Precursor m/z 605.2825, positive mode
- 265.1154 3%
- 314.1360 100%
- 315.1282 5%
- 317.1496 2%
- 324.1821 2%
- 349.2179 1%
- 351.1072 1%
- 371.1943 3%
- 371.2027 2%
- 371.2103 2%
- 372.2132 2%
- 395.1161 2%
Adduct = [2M+Na]+
Formula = C16H21NO4
Instrument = Bruker timsTOF Pro 2
Collision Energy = 20 eV
Ccs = 246.1
